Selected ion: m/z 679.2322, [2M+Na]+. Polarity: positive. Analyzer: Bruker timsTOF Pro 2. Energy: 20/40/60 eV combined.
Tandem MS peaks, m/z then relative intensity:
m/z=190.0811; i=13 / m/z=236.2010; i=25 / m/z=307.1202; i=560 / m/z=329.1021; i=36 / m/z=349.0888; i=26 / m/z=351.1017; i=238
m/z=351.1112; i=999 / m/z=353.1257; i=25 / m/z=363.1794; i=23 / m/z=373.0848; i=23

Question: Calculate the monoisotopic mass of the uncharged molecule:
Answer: 328.1223
Question: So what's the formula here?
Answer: C18H17FN2O3
Question: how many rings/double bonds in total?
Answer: 11
